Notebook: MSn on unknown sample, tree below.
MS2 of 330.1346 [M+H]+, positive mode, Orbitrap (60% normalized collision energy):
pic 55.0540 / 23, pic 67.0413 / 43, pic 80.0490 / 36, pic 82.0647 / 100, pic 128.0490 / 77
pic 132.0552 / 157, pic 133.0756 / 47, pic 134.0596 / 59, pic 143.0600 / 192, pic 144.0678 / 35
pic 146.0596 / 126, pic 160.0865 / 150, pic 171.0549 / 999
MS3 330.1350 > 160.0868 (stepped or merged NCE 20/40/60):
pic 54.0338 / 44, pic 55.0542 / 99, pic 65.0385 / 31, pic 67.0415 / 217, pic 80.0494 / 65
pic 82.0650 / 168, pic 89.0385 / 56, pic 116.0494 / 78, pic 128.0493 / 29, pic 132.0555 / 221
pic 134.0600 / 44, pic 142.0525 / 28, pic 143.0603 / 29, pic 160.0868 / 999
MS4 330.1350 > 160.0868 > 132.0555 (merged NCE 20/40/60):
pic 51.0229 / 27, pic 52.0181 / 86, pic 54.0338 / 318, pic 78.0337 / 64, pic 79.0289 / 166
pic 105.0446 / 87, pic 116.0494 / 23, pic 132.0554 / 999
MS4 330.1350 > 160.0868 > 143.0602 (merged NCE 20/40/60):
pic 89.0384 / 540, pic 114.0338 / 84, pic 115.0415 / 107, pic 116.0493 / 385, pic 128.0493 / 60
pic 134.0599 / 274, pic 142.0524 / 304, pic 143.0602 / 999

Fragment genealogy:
C19H16N5O+ -(C10H6N2O)-> C9H10N3+ -(C2H4)-> C7H6N3+
C19H16N5O+ -(C10H6N2O)-> C9H10N3+ -(H3N)-> C9H7N2+
Formula: C19H15N5O
Smiles: c1(C2CC2)cn2nc(C(=O)Nc3cccc4ncccc34)ccc2n1
Name: 2-cyclopropyl-N-(quinolin-5-yl)imidazo[1,2-b]pyridazine-6-carboxamide
